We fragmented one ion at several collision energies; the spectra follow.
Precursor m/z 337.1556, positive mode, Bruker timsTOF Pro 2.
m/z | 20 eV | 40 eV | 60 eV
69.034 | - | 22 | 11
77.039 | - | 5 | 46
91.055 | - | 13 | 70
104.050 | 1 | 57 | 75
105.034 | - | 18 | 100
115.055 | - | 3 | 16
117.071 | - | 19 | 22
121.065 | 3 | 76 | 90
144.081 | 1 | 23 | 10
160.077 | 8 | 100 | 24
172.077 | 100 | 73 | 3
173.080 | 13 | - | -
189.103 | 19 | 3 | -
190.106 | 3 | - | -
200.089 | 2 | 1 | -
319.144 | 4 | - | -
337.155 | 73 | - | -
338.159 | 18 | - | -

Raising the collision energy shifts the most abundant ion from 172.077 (C11H10NO+) to 105.034 (C7H5O+).
Adduct: [M+H]+
Fragments: 189.103 C11H13N2O+; 172.077 C11H10NO+; 160.077 C10H10NO+; 144.081 C10H10N+; 121.065 C8H9O+; 115.055 C9H7+; 105.034 C7H5O+; 104.050 C7H6N+
Formula: C20H20N2O3
Smiles: o1cc(CCNC(=O)Cc2cccc(OC)c2)nc1-c1ccccc1
Name: 2-(3-methoxyphenyl)-N-[2-(2-phenyl-1,3-oxazol-4-yl)ethyl]acetamide
